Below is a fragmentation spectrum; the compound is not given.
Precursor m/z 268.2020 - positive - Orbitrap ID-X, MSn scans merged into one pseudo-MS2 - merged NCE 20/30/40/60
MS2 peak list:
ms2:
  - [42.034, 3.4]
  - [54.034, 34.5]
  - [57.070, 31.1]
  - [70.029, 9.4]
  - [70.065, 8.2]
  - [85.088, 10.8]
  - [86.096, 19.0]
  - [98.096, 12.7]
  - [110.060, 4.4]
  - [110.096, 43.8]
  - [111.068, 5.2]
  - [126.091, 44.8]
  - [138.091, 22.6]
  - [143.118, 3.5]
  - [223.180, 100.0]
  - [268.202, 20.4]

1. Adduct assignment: [M+H]+
2. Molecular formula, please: C14H25N3O2
3. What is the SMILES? o1cc(C(C)(C)C)nc1CNC(C)(C(N)=O)C(C)C
